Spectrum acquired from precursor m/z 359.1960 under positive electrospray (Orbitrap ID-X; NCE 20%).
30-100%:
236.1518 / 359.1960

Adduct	[M+H]+
Formula	C20H26N2O4
Fragments	236.1518 C13H20N2O2+
Smiles	COc1ccccc1OCc1ccc(C(=O)NCC2CCCN(C)C2)o1
